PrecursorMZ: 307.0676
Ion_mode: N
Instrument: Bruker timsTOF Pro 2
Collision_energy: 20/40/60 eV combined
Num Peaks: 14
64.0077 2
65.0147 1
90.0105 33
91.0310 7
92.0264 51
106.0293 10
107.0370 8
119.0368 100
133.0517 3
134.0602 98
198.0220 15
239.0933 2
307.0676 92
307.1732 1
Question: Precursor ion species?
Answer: [M-H]-
Question: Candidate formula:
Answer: C13H13FN4O2S
Question: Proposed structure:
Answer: CCn1ncc(C#N)c1NS(=O)(=O)Cc1ccccc1F
